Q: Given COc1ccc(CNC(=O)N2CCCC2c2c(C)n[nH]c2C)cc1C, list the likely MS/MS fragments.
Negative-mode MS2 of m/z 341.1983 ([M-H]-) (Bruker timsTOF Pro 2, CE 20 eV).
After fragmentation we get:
#m/z (Th),rel. int.
147.0925,13.2
164.1194,100.0
245.1301,15.8
341.1995,29.1
